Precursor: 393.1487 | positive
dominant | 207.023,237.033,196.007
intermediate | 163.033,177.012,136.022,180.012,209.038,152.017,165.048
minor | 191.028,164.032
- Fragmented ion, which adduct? [M+H]+
- Formulas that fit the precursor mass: C19H24N2O5S (+2.1 ppm), C24H21FO4 (-2.5 ppm), C16H25ClF4O4 (+9.4 ppm), C17H24N6OS2 (-9.9 ppm); 143 CHNOPSFCl formulas within 10 ppm
- Suggest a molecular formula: C19H24N2O5S
- What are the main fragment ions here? 191.028 C9H7N2OS+; 177.012 C8H5N2OS+; 165.048 C8H9N2S+; 163.033 C8H7N2S+
- Which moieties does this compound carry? ester, methoxy, thiophene, pyrimidine
- Please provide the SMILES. C1CC2C(O1)C(C)(C)C2OC(=O)c1sc2nc(COC)nc(OC)c2c1C
- Instrument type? Bruker timsTOF Pro 2
- Collision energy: 60 eV
- Collision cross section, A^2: 198.1
